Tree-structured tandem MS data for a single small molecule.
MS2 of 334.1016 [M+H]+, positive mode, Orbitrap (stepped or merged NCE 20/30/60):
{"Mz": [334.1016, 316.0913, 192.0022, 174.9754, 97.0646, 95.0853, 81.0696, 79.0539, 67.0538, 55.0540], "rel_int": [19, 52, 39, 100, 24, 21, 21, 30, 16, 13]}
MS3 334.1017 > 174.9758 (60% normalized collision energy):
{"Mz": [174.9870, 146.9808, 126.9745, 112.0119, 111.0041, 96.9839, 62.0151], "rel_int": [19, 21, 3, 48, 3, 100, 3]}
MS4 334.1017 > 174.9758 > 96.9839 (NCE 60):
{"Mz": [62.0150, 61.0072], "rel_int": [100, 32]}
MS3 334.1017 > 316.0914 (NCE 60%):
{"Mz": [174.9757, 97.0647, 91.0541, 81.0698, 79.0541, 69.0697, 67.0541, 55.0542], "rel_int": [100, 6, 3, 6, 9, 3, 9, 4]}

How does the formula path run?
C15H19ClF2NO3+ -(C8H17NO2)-> C7H2ClF2O+
C15H19ClF2NO3+ -(H2O)-> C15H17ClF2NO2+
1. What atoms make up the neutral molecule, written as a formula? C15H18ClF2NO3
2. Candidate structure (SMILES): O=C(NC(CCO)C1CCOCC1)c1cc(F)c(F)cc1Cl
